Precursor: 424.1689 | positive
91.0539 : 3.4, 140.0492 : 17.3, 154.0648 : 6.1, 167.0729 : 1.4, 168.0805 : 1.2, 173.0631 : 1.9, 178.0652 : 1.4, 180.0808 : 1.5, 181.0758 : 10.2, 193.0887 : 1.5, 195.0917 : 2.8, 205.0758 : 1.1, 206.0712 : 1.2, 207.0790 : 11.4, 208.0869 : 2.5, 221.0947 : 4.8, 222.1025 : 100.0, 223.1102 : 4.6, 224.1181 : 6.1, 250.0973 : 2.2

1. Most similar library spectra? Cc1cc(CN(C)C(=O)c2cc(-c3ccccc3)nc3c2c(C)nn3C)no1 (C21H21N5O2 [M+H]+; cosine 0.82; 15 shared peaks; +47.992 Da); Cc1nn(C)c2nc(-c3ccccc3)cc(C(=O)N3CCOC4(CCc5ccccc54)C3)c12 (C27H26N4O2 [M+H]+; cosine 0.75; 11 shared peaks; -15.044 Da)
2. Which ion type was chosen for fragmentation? [M+H]+
3. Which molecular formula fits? C21H19F2N7O
4. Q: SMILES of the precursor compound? Cc1nn(C)c2nc(-c3ccccc3)cc(C(=O)N3CCn4c(nnc4C(F)F)C3)c12
5. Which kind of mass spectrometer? Orbitrap ID-X
6. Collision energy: NCE 60%
